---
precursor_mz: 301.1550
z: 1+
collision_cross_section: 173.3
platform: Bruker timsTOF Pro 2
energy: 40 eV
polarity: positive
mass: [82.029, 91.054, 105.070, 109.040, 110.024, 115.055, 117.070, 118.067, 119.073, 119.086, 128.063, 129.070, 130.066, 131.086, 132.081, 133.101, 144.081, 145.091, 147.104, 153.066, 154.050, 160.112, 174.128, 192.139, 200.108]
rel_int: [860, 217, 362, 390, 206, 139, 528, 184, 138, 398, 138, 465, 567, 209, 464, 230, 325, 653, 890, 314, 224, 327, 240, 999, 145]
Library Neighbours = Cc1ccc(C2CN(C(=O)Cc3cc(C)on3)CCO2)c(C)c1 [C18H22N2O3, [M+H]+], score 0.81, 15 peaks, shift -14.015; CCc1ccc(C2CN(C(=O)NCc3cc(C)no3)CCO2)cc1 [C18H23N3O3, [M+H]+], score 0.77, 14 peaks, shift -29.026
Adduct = [M+H]+
Formula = C17H20N2O3
Name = 1-[2-(4-ethylphenyl)morpholin-4-yl]-2-(1,2-oxazol-3-yl)ethan-1-one
Smiles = CCc1ccc(C2CN(C(=O)Cc3ccon3)CCO2)cc1
